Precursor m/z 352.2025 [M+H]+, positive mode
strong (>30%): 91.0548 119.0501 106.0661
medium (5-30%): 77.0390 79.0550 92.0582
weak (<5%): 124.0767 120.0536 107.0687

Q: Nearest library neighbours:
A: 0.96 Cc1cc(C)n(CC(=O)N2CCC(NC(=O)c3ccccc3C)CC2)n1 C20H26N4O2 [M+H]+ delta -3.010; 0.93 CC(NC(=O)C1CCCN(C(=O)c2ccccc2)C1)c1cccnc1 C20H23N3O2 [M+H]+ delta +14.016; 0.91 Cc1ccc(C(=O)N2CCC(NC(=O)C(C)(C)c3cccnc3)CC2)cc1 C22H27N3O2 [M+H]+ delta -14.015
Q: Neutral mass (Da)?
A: 351.1947
Q: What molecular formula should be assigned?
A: C21H25N3O2
Q: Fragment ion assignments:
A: 119.0501 C8H7O+, 106.0661 C7H8N+, 91.0548 C7H7+, 79.0550 C6H7+, 77.0390 C6H5+
Q: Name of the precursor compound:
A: N-[1-(4-ethylpyridine-2-carbonyl)piperidin-4-yl]-2-methylbenzamide
Q: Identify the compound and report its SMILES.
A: CCc1ccnc(C(=O)N2CCC(NC(=O)c3ccccc3C)CC2)c1
Q: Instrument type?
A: Bruker timsTOF Pro 2
Q: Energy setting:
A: 60 eV
Q: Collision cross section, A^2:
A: 188.0
